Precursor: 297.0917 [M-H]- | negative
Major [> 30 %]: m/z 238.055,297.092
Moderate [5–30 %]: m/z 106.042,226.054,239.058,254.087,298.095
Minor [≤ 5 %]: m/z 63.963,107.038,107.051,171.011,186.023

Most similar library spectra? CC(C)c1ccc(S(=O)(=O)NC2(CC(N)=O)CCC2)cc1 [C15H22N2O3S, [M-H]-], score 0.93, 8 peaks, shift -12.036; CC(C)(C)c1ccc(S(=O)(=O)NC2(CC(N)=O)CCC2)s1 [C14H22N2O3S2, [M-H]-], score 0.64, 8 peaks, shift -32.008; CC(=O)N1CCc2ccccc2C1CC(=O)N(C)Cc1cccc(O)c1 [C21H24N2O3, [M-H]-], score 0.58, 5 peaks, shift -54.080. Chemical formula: C13H18N2O4S. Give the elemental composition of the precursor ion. C13H17N2O4S-. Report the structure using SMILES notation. COc1ccc(S(=O)(=O)NC2(CC(N)=O)CCC2)cc1. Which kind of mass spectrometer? Bruker timsTOF Pro 2. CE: 20/40/60 eV combined. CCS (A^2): 168.5.
